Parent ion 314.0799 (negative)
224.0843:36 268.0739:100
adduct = [M+HCOO]-
formula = C13H16ClNO3
fragments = 268.0739 C13H15ClNO3-, 224.0843 C12H15ClNO-
smiles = CC(C)(C)C(=O)NCc1ccc(Cl)c(C(=O)O)c1
instrument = Orbitrap ID-X
collision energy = 15% (normalized)
